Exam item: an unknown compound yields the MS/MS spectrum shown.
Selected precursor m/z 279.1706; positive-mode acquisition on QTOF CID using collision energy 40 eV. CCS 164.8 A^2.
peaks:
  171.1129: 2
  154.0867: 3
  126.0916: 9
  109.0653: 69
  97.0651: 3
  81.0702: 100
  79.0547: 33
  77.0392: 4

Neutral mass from [M+H-CH3OH]+: 279.1706 + 31.0189 = 310.1895 Da.
Formula: C16H26N2O4, +0.9 ppm, RDBE 5 (one of 22 candidates at 10 ppm).
Peak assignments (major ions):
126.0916 C7H12NO+, loss of C8H11NO2
109.0653 C7H9O+, loss of C8H14N2O2
81.0702 C6H9+, loss of C9H14N2O3
79.0547 C6H7+, loss of C9H16N2O3
77.0392 C6H5+, loss of C9H18N2O3
Structural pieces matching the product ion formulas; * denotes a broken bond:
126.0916 *N1CC2COCCC2(*)C1
109.0653 *C(=O)C1(*)CCCCC1
81.0702 *C1(*)CCCCC1
79.0547 *C1(*)CCCCC1
Record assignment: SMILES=C12COCCC1(C(N)=O)CN(C(=O)C1(OC)CCCCC1)C2; formula=C16H26N2O4
